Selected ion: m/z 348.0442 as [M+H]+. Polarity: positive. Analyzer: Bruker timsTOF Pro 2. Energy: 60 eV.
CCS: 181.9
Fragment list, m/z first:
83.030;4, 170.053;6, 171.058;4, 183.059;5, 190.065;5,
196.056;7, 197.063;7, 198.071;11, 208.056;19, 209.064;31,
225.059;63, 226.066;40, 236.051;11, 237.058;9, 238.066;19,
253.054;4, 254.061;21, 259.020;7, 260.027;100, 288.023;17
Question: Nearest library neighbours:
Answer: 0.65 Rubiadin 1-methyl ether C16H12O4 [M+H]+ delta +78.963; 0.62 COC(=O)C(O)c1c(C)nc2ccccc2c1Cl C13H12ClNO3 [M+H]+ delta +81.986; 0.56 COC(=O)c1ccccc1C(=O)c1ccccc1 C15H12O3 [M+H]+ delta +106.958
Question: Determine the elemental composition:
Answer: C17H11ClFNO4
Question: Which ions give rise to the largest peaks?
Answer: 260.027 C14H8ClFNO+, 254.061 C15H9FNO2+, 226.066 C14H9FNO+, 209.064 C14H8FN+, 208.056 C14H7FN+
Question: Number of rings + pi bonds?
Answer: 12
Question: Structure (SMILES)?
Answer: O=C(O)COc1cccc(C=C(Cl)c2nc3cc(F)ccc3o2)c1
